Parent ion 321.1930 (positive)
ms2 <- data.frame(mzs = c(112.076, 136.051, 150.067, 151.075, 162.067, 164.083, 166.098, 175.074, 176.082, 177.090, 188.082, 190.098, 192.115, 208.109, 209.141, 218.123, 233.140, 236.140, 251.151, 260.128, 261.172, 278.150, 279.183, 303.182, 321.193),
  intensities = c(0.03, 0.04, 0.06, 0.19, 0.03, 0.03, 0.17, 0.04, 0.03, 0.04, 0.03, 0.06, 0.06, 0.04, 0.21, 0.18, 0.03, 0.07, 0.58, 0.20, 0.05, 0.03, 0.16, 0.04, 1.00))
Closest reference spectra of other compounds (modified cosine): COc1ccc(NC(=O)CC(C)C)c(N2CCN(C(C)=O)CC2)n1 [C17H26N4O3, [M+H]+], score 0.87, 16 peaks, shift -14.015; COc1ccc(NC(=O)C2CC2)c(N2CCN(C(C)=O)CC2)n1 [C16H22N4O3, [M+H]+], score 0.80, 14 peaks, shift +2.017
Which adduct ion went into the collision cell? [M+H]+
Which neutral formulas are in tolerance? C16H24N4O3 (+2.8 ppm), C15H29ClN2O3 (-3.0 ppm), C11H25ClN8O (+5.4 ppm), C16H27ClF2N2 (+8.2 ppm), C21H24N2O (-9.8 ppm); 19 CHNOPSFCl formulas within 10 ppm
Neutral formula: C16H24N4O3
Substructure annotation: amide, methoxy, pyridine, piperazine
Which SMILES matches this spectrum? COc1ccc(NC(=O)C(C)C)c(N2CCN(C(C)=O)CC2)n1
Which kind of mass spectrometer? Bruker timsTOF Pro 2
Which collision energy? stepped 20/40/60 eV
